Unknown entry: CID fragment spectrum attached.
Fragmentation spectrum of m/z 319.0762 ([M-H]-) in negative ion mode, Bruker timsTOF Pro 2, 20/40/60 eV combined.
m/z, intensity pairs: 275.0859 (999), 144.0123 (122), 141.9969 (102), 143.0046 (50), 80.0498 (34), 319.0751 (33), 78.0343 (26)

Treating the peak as [M-H]- leaves a neutral of 319.0762 + 1.0073 = 320.0835 Da.
Against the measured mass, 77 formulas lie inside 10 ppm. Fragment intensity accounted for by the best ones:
C7H18ClFN6O3S +0.3 ppm, 90%
C15H16N2O4S +1.2 ppm, 96%
C10H19F3N2O2S2 -1.6 ppm, 88%
C10H17ClN6O2S +3.9 ppm, 96%
Parsimony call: C15H16N2O4S (+1.2 ppm, RDBE 9) beats C10H17ClN6O2S, which covers the fragments equally but needs more heteroatom kinds.
Interpretation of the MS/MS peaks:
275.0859 C14H15N2O2S-, loss of carbon dioxide (CO2)
144.0123 C5H6NO2S-, loss of C10H9NO2
143.0046 C5H5NO2S-, loss of C10H10NO2
141.9969 C5H4NO2S-, loss of C10H11NO2
80.0498 C5H6N-, loss of C10H9NO4S
Substructure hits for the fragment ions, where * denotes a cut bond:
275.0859 *c1cc(S(=O)(=O)N2CCc3ccccc3C2)cn1C
144.0123 *c1cc(S(*)(=O)=O)cn1C
143.0046 *c1cc(S(*)(=O)=O)cn1C
141.9969 *c1cc(S(*)(=O)=O)cn1C
We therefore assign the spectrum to c1cccc2c1CCN(S(=O)(=O)c1cc(C(=O)O)n(C)c1)C2, a compound of formula C15H16N2O4S.
